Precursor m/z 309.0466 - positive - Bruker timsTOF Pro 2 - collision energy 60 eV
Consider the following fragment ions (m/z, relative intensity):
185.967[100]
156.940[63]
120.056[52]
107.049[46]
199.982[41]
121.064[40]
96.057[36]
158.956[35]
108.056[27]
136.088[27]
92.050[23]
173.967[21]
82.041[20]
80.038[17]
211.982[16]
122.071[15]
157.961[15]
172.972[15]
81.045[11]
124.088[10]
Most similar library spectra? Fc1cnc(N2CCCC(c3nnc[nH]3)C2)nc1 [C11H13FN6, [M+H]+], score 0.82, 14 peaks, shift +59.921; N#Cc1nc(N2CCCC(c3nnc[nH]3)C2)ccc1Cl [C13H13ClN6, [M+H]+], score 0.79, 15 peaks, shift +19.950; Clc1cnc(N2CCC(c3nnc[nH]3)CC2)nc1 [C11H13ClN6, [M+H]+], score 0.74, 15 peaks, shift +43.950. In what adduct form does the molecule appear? [M+H]+. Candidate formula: C11H13BrN6. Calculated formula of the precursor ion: C11H14BrN6+. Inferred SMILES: c1(C2CCCN(c3ncc(Br)cn3)C2)nnc[nH]1.
